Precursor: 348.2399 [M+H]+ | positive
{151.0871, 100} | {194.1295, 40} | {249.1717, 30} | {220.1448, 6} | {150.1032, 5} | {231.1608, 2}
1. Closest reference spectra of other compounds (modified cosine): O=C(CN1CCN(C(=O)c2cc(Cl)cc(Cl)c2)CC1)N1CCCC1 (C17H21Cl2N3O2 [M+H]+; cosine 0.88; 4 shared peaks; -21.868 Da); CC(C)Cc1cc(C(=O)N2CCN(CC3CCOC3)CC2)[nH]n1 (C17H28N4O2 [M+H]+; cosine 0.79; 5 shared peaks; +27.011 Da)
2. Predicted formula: C18H29N5O2
3. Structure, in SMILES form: N1(C(=O)CN2CCN(C(=O)c3cc(C(C)C)n(C)n3)CC2)CCCC1
4. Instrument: Bruker timsTOF Pro 2
5. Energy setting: 40 eV
6. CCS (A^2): 197.8
